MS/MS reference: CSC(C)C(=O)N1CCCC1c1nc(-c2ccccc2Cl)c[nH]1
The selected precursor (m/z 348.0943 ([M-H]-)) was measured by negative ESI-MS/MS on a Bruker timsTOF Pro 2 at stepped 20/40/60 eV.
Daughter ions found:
348.0942 [100.0] C17H19ClN3OS-
246.0806 [74.6] C13H13ClN3-
217.0539 [25.3] C12H10ClN2-
229.0543 [16.9] C13H10ClN2-
181.0773 [6.1] C12H9N2-
302.1075 [4.6] C16H17ClN3O-
218.0512 [3.6]
216.0462 [2.6]
177.0228 [2.2] C9H6ClN2-
Collision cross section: 182.0
